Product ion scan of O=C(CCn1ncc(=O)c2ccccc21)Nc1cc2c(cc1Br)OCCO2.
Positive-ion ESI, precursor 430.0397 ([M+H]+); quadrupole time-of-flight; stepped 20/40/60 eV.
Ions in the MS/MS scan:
  92.049;11
  121.052;9 C7H7NO+
  132.045;44 C8H6NO+
  147.056;93 C8H7N2O+
  149.047;19 C8H7NO2+
  159.056;70 C9H7N2O+
  163.063;13 C9H9NO2+
  201.066;63 C11H9N2O2+
  205.073;22 C11H11NO3+
  227.966;98 C8H7BrNO2+
  241.982;10 C9H9BrNO2+
  283.991;28 C11H11BrNO3+
  430.040;100 C19H17BrN3O4+
CCS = 189.1
